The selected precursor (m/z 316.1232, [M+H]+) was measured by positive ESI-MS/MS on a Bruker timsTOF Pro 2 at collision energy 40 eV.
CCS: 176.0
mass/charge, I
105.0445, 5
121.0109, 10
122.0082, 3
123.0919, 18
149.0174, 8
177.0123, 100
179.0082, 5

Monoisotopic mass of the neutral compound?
315.1154
Candidate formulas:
C15H17N5OS (+1.7 ppm), C12H18FN5O2S (-1.9 ppm), C9H20Cl2FN7 (+5.7 ppm); 43 CHNOPSFCl formulas within 10 ppm
What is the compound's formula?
C15H17N5OS
Annotated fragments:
177.0123 C8H5N2OS+; 149.0174 C7H5N2S+; 123.0919 C7H11N2+; 105.0445 C6H5N2+
What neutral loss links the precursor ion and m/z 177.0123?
C7H13N3
Structure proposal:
c1cc(-c2ccc(C(=O)NCCc3c(C)n[nH]c3C)s2)n[nH]1
